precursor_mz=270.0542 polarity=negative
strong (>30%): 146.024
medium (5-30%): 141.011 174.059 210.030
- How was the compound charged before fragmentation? [M-H]-
- Formulas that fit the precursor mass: C12H14ClNO4 (+1.3 ppm), C10H16ClF2NOS (+2.1 ppm), C10H19ClFNS2 (-6.2 ppm), C9H11FN5O2P (-7.2 ppm), C11H9N7S (-9.4 ppm); 30 CHNOPSFCl formulas within 10 ppm
- Best-fit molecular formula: C12H14ClNO4
- Assigned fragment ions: 146.024 C8H4NO2-, 141.011 C7H6ClO-
- Identify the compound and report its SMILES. CCN(CC(=O)O)C(=O)c1ccc(Cl)c(OC)c1
- Instrument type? Bruker timsTOF Pro 2
- Collision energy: 60 eV
- CCS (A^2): 159.3
